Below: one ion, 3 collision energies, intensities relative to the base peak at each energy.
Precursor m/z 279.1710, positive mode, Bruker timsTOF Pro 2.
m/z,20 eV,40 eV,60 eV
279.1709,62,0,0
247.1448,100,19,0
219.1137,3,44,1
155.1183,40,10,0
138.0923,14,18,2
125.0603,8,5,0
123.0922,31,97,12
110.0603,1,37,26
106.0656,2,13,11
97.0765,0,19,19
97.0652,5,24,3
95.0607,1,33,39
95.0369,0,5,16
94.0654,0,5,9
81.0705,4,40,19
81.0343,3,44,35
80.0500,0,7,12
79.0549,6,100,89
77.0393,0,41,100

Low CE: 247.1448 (C14H19N2O2+) most intense. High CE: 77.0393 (C6H5+) most intense.
How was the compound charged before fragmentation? [M+H]+. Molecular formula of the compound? C15H22N2O3. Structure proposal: COCCC1(c2noc(C3CC4CCC3O4)n2)CCC1.
